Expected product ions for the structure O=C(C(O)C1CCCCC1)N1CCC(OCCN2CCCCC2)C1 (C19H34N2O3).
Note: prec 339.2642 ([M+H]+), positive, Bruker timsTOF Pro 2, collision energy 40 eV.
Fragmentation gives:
STRONG, 30-100% | 112.1124 [C7H14N+]
MEDIUM, 5-30% | 95.0858 [C7H11+]; 199.1810 [C11H23N2O+]; 225.1601 [C12H21N2O2+]; 227.1754 [C12H23N2O2+]; 339.2649 [C19H35N2O3+]
Collision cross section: 181.4
